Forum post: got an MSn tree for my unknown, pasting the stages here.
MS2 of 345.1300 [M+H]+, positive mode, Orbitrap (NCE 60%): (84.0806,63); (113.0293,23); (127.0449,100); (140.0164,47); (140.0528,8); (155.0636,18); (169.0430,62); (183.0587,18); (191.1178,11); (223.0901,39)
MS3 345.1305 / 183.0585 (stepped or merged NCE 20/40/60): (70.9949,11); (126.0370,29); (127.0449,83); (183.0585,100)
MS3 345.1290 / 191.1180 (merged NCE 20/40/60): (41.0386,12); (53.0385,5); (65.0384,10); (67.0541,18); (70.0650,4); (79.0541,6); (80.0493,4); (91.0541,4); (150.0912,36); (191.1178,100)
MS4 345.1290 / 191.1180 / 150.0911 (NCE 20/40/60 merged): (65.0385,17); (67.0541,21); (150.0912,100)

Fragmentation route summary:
C15H25N2O3S2+, minus C7H14O2S gives C8H11N2OS+
So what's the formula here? C15H24N2O3S2. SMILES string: Cc1nc(C)c(C(=O)N2CCC(S(=O)(=O)CC(C)C)CC2)s1.
